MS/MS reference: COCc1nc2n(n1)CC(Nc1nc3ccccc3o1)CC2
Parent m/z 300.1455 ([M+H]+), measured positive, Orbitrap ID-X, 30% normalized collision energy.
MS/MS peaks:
134.071(100)
268.119(25)
152.082(6)
